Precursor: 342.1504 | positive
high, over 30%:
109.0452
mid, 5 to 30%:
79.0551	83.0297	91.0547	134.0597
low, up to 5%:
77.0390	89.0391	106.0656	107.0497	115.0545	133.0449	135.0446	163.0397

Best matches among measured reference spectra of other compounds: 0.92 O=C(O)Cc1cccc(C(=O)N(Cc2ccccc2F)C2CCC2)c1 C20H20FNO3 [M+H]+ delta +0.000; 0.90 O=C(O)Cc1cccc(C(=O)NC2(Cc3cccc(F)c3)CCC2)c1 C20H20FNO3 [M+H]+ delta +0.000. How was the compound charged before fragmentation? [M+H]+. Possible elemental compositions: C20H20FNO3 (+1.2 ppm), C13H17F2N7O2 (+5.7 ppm), C12H25ClFN5OS (-6.2 ppm), C16H16FN7O (+9.0 ppm), C10H24N5O6P (-9.7 ppm); 50 CHNOPSFCl formulas within 10 ppm. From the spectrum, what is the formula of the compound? C20H20FNO3. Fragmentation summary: 134.0597 C8H8NO+, 109.0452 C7H6F+, 91.0547 C7H7+. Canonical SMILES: O=C(O)Cc1cccc(C(=O)NCC2(c3ccc(F)cc3)CCC2)c1. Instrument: Bruker timsTOF Pro 2. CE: 60 eV. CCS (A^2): 181.7.
